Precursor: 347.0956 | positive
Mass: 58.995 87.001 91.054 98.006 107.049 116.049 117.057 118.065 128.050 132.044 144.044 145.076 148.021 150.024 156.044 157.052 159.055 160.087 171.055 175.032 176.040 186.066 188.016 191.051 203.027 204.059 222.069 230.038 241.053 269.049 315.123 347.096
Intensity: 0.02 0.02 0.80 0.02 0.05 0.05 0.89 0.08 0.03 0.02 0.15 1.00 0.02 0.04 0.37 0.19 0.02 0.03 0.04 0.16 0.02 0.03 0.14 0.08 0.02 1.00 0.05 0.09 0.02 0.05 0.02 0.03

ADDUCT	[M+H]+
FORMULA	C19H14N4OS
PRECURSOR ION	C19H15N4OS+
RDBE	15
SMILES	c1ccc(Cc2nnc3n2N=C(c2cc4ccccc4o2)CS3)cc1
INSTRUMENT	Orbitrap ID-X
COLLISION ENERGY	NCE 45
